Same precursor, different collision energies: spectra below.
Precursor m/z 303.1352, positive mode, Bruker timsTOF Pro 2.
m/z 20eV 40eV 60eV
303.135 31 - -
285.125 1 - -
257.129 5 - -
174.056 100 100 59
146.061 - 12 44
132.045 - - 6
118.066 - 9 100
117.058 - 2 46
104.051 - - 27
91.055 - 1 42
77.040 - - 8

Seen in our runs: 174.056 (C10H8NO2+) tops the low-energy scan, 118.066 (C8H8N+) tops the high-energy scan.
- Adduct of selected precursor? [M+H]+
- Peak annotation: 174.056 C10H8NO2+; 146.061 C9H8NO+; 118.066 C8H8N+; 117.058 C8H7N+; 104.051 C7H6N+; 91.055 C7H7+
- what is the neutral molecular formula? C16H18N2O4
- Assigned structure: O=C1CCc2cc(C(=O)N3CCC(C)(C(=O)O)C3)ccc2N1
